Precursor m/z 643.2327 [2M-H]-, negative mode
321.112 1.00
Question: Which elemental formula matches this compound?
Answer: C15H19ClN4O2
Question: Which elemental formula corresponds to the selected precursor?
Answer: C30H37Cl2N8O4-
Question: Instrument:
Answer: Bruker timsTOF Pro 2
Question: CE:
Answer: 40 eV
Question: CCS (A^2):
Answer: 241.6
